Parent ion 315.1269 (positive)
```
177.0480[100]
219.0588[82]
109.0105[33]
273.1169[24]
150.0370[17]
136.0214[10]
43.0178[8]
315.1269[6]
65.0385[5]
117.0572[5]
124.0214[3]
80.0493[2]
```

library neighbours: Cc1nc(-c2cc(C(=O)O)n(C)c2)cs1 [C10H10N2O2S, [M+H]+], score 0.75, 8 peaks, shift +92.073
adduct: [M+H]+
formula: C16H18N4OS
fragments: 273.1169 C14H17N4S+, 219.0588 C11H11N2OS+, 177.0480 C9H9N2S+
smiles: CC(=O)N(CCn1nc(C)cc1C)c1nc2ccccc2s1
instrument: Orbitrap ID-X, MSn scans merged into one pseudo-MS2
collision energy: merged NCE 20/30/40/60
